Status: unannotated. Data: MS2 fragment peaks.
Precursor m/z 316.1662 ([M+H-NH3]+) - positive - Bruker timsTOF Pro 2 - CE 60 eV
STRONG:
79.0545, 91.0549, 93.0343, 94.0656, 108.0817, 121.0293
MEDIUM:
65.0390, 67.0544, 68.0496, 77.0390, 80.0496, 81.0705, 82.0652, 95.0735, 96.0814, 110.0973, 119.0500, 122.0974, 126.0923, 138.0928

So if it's [M+H-NH3]+, the molecule itself is 316.1662 + 16.0193 = 332.1855 Da.
Elemental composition C17H24N4O3 (+1.9 ppm, RDBE 8), picked from 25 formulas within 10 ppm.
Explaining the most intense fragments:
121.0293 C7H5O2+, loss of C10H17N3O
108.0817 C7H10N+, loss of C10H12N2O3
94.0656 C6H8N+, loss of C11H14N2O3
93.0343 C6H5O+, loss of C11H17N3O2
91.0549 C7H7+, loss of C10H15N3O3
81.0705 C6H9+, loss of C11H13N3O3
79.0545 C6H7+, loss of C11H15N3O3
Fragments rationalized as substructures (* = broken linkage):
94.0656 *c1cc(*)nc(C)c1
So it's Cc1cc(C(=O)N2CCC(N3CCCC3C(N)=O)CC2)cc(O)n1, which fits C17H24N4O3.
